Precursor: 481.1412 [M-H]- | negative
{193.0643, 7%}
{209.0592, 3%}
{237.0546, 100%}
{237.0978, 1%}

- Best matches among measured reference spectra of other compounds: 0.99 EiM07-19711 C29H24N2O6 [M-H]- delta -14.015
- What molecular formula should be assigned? C28H22N2O6
- Compound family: Neoflavones
- 2D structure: O=C(COc1ccc2c(-c3ccccc3)cc(=O)oc2c1)NC(Cc1c[nH]c2ccccc12)C(=O)O
- MS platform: Orbitrap ID-X
- Which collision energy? NCE 20/30/60 merged
